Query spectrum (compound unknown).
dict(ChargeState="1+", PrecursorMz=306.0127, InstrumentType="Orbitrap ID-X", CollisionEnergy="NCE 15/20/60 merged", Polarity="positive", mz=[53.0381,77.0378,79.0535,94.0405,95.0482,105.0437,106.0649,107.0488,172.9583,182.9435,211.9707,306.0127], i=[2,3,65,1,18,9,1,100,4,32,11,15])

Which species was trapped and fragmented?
[M+H-H2O]+
Formula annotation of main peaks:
211.9707 C8H7BrNO+, 182.9435 C7H4BrO+, 107.0488 C7H7O+, 95.0482 C6H7O+, 79.0535 C6H7+, 77.0378 C6H5+
Any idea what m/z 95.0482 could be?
C6H7O+
To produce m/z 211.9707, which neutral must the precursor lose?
C6H6O
Neutral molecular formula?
C14H14BrNO3
Which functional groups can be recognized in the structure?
amide, alcohol, benzene ring, furan, aryl bromide
Canonical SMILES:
C(CC(O)c1ccoc1)NC(=O)c1cccc(Br)c1
